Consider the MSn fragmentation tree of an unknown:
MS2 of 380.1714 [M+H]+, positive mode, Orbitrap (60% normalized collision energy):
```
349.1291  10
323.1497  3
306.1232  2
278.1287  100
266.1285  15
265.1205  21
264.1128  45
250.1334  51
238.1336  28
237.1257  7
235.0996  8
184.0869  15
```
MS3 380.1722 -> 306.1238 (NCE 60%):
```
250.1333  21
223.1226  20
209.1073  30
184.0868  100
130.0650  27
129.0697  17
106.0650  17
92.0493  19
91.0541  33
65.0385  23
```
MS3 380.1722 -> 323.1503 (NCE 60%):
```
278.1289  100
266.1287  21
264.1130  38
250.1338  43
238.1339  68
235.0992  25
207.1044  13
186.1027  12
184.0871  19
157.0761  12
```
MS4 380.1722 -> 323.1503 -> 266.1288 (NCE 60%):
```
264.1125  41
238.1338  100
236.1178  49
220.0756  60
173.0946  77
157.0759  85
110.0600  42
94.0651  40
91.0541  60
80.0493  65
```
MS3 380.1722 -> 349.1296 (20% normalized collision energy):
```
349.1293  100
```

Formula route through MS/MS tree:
C20H22N5O3+ -(C2H6N2O)-> C18H16N3O2+
C20H22N5O3+ -(C2H3NO)-> C18H19N4O2+ -(C2H3NO)-> C16H16N3O+
C20H22N5O3+ -(CH5N)-> C19H17N4O3+
Determine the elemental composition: C20H21N5O3
What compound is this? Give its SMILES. C1Cc2c(n(CC(=O)NC(=O)NC)c3cc(-c4cccc(C)c4)nn3c2=O)C1
